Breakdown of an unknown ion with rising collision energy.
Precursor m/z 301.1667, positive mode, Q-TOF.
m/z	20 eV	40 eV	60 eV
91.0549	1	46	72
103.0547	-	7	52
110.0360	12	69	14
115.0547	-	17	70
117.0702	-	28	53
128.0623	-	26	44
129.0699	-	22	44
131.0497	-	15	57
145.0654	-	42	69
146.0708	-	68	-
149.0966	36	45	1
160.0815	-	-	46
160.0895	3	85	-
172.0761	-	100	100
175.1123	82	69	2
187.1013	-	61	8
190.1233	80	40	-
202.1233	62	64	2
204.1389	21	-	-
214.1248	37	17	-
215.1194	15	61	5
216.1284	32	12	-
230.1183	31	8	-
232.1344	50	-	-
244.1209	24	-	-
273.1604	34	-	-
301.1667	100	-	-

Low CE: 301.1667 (C16H21N4O2+) most intense. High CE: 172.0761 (C11H10NO+) most intense.
- Ion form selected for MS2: [M+H]+
- Main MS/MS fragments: 202.1233 C13H16NO+, 190.1233 C12H16NO+, 175.1123 C12H15O+, 172.0761 C11H10NO+, 149.0966 C10H13O+, 145.0654 C10H9O+, 131.0497 C9H7O+, 129.0699 C10H9+
- MolecularFormula: C16H20N4O2
- Give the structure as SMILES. COc1ccc2c(c1)CC(C)N(C(=O)c1cn(C)nn1)C2C
